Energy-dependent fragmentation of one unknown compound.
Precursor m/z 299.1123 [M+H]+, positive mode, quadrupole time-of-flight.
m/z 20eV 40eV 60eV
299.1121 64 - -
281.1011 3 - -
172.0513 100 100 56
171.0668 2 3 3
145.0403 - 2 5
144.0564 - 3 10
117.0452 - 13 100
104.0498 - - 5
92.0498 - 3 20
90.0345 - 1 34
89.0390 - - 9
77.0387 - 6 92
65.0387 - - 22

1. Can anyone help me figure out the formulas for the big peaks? 172.0513 C9H6N3O+; 77.0387 C6H5+
2. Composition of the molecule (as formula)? C13H13F3N4O
3. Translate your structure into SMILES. CCC(NC(=O)c1ncn(-c2ccccc2)n1)C(F)(F)F
